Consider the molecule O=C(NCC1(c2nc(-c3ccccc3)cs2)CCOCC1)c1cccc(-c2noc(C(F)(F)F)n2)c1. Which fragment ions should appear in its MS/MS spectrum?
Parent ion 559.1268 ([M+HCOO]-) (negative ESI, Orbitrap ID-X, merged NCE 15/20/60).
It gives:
133.0114 [5] / 136.9964 [3] / 199.0451 [3] / 210.0924 [3] / 214.0689 [9] / 242.0644 [3] / 244.0792 [57] / 513.1193 [100]
